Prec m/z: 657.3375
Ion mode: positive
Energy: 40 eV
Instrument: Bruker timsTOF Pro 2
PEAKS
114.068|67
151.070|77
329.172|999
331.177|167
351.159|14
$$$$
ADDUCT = [2M+H]+
FORMULA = C16H20N6O2
SMILES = Cc1ccnc(C(=O)N2CCC(C3CC3)C2c2n[nH]c(=O)n2C)n1
